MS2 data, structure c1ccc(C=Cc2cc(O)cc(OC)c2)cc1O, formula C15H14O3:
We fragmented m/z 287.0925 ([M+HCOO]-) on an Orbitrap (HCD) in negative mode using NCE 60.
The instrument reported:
<mzs>44.9978 135.0449 156.0578 180.0572 181.0654 183.0445 197.0600 198.0677 225.0548 226.0626</mzs>
<intensities>1.00 0.04 0.02 0.02 0.12 0.10 0.17 0.04 0.22 0.07</intensities>
